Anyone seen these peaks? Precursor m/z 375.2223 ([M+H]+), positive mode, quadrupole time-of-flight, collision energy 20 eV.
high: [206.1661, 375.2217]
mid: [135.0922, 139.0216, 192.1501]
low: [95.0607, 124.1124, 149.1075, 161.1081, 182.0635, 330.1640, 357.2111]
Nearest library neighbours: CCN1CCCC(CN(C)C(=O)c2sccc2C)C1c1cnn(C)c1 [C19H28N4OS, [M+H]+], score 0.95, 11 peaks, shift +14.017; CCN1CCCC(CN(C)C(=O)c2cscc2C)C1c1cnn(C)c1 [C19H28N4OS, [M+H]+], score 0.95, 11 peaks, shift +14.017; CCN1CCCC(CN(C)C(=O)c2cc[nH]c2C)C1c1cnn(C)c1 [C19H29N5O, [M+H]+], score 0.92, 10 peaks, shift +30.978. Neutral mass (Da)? 374.2140. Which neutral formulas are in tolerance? C15H25F3N8 (-1.1 ppm), C15H33F2N2O4P (+1.1 ppm), C20H30N4OS (+2.6 ppm), C19H32ClFN2O2 (+3.7 ppm), C13H27FN10S (+6.8 ppm); 45 CHNOPSFCl formulas within 10 ppm. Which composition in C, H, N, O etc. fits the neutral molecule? C20H30N4OS. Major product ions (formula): 206.1661 C12H20N3+, 139.0216 C7H7OS+, 135.0922 C8H11N2+. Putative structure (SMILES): CCc1ccsc1C(=O)N(C)CC1CCCN(CC)C1c1cnn(C)c1. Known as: 3-ethyl-N-{[(2R,3S)-1-ethyl-2-(1-methyl-1H-pyrazol-4-yl)piperidin-3-yl]methyl}-N-methylthiophene-2-carboxamide.
